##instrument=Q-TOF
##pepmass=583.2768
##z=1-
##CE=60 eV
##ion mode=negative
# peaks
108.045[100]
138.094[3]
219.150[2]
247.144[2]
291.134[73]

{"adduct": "[2M-H]-", "formula": "C15H20N2O4", "rdbe": "7", "smiles": "Cn1c(C(=O)N2CCCC(CCC(=O)O)C2)cccc1=O"}
